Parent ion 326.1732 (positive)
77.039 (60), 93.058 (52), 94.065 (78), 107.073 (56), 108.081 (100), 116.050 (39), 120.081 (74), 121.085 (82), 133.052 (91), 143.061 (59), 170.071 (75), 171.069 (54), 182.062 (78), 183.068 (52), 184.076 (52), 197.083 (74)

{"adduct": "[M+H]+", "formula": "C16H19N7O", "fragments": "197.083 C11H9N4+, 170.071 C10H8N3+, 143.061 C9H7N2+, 133.052 C6H5N4+, 120.081 C8H10N+, 108.081 C7H10N+, 94.065 C6H8N+, 77.039 C6H5+", "smiles": "Cc1noc(C23CCN(C)CC2CN(c2ncncc2C#N)C3)n1", "instrument": "Bruker timsTOF Pro 2", "collision_energy": "60 eV", "ccs": "175.6"}
